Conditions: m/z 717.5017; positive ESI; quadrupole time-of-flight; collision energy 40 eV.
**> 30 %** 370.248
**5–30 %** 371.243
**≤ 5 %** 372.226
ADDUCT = [2M+Na]+
FORMULA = C20H33N3O2
FRAGMENTS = 370.248 C20H33N3NaO2+
